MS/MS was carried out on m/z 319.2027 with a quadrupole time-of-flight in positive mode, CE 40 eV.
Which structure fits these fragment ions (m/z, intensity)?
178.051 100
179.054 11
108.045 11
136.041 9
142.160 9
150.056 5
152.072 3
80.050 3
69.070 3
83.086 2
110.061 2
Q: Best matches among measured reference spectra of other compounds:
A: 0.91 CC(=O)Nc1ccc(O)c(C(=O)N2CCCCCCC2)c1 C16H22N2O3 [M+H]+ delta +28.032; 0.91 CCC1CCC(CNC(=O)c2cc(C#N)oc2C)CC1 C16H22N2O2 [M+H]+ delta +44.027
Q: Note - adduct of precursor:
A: [M+H]+
Q: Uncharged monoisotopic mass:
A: 318.1943
Q: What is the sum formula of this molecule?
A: C18H26N2O3
Q: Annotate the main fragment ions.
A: 178.051 C9H8NO3+; 152.072 C8H10NO2+; 150.056 C8H8NO2+; 142.160 C9H20N+; 136.041 C7H6NO2+; 108.045 C6H6NO+
Q: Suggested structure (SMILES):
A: CC(=O)Nc1ccc(O)c(C(=O)N2CCCC2CCC(C)C)c1
Q: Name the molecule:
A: N-{4-hydroxy-3-[2-(3-methylbutyl)pyrrolidine-1-carbonyl]phenyl}acetamide
